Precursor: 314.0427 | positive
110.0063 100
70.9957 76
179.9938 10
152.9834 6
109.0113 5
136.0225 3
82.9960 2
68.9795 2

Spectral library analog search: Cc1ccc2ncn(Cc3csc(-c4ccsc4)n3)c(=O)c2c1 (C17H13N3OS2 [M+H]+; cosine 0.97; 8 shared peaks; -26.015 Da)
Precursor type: [M+H]+
Anyone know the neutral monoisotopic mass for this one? 313.0344
From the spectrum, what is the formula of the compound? C15H11N3OS2
Key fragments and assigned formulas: 179.9938 C8H6NS2+
Proposed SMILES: Cc1ccn(Cc2csc(-c3ccsc3)n2)c(=O)c1C#N
Instrument: Bruker timsTOF Pro 2
CE: 60 eV
CCS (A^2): 171.8
